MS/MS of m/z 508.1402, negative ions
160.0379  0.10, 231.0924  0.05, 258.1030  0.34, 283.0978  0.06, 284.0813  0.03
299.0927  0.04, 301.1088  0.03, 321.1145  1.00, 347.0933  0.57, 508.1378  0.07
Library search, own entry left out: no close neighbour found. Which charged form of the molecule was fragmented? [M-H]-. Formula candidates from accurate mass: C26H19F4N5O2 (0.0 ppm), C18H32Cl2F6NO2P (+4.5 ppm), C21H28N5O6PS (-4.5 ppm); 203 CHNOPSFCl formulas within 5 ppm. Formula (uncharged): C26H19F4N5O2. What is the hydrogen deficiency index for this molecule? 18. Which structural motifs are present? lactam, urea, benzene ring, imidazole, trifluoromethyl, aryl fluoride. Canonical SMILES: Cc1cnc(-c2ccc(-c3ccc(NC(=O)Nc4cccc(C(F)(F)F)c4)cc3F)c3c2C(=O)NC3)[nH]1. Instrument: Orbitrap ID-X. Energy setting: stepped or merged NCE 15/20/60.
